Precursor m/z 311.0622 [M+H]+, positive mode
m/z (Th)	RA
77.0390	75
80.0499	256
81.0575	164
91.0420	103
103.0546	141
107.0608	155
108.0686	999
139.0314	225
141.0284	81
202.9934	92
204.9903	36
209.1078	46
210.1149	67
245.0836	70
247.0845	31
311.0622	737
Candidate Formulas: C8H14ClF3N2O5 (+1.9 ppm), C14H15ClN2O2S (+2.1 ppm), C13H15N2O3PS (+2.7 ppm), C15H13F2O3P (-6.8 ppm), C14H12ClFN2O3 (+9.3 ppm); 84 CHNOPSFCl formulas within 10 ppm
Formula: C14H15ClN2O2S
Smiles: Cc1cc(S(=O)(=O)Nc2ncccc2C)c(C)cc1Cl
Instrument: Bruker timsTOF Pro 2
Collision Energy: 20/40/60 eV combined
Ccs: 168.4
